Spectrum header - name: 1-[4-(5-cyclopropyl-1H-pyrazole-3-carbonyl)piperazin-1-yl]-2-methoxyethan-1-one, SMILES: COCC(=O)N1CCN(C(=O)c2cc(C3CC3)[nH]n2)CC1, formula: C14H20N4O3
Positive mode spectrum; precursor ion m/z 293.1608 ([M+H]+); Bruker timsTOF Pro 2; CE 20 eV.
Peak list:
116.0718 5
135.0564 100
159.1131 41
178.0973 6
233.1417 7
293.1594 22
